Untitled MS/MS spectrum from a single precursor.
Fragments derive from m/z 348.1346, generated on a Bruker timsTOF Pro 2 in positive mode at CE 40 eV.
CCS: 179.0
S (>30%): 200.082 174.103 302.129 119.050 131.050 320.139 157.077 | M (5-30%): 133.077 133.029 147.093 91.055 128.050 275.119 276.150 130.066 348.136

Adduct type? [M+H]+
Computed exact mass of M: 347.1270
What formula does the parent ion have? C20H18N3O3+
Key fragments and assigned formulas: 320.139 C19H18N3O2+, 302.129 C19H16N3O+, 200.082 C11H10N3O+, 174.103 C10H12N3+, 157.077 C10H9N2+, 133.029 C8H5O2+, 131.050 C9H7O+, 119.050 C8H7O+
Diagnostic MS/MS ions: 91.055 = benzyl/tropylium
Molecular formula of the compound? C20H17N3O3
Q: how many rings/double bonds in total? 14
Compound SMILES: Cc1ccccc1-n1nccc1NC(=O)C1Cc2ccccc2C(=O)O1
